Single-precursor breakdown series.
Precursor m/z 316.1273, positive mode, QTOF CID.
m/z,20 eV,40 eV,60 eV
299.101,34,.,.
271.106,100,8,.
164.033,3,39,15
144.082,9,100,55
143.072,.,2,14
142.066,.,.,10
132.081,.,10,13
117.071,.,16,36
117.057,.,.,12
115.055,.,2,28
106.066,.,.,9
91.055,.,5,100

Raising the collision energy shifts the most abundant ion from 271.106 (C13H14F3N2O+) to 91.055 (C7H7+).
Q: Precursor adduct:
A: [M+H]+
Q: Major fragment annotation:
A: 299.101 C14H14F3N2O2+, 271.106 C13H14F3N2O+, 164.033 C6H5F3NO+, 143.072 C10H9N+, 132.081 C9H10N+, 117.057 C8H7N+, 91.055 C7H7+
Q: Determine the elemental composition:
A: C14H16F3N3O2
Q: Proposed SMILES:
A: Cc1cccc(NC2CCN(CC(F)(F)F)C2=O)c1C(N)=O
